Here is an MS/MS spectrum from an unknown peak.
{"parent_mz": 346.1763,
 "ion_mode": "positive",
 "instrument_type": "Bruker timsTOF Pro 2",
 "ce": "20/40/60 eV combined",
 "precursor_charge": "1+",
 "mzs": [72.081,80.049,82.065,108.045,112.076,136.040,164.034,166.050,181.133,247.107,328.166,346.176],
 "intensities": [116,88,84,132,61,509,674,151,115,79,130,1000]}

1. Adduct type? [M+H]+
2. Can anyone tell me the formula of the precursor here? C18H24N3O4+
3. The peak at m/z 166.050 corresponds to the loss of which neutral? C10H16N2O
4. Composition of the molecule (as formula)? C18H23N3O4
5. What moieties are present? carboxylic acid; amide; pyridine; piperidine; pyrrolidine
6. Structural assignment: Cc1ncc(C(=O)O)cc1C(=O)N1CCC(C(=O)N2CCCC2)CC1
